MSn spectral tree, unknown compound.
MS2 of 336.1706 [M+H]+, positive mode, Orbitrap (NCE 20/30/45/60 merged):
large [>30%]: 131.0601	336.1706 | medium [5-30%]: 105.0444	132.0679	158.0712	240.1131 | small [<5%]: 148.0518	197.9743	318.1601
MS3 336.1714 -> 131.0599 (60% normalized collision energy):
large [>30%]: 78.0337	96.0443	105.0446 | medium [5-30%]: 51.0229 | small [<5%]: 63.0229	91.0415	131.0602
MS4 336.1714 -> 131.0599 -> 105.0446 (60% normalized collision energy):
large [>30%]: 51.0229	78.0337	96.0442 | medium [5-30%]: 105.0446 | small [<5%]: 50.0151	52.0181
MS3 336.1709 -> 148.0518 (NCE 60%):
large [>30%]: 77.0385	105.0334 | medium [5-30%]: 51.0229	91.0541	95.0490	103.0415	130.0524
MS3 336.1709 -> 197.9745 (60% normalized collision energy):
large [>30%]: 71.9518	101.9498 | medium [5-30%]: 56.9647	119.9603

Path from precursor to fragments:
C20H22N3O2+ -(C12H15NO2)-> C8H7N2+ -(C2H2)-> C6H5N2+
C20H22N3O2+ -(C11H14N3)-> C9H8O2+
- What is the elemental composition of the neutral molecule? C20H21N3O2
- Annotated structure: O(Cc1cn2ccccc2n1)c1cccc(NC(=O)C2CCCC2)c1
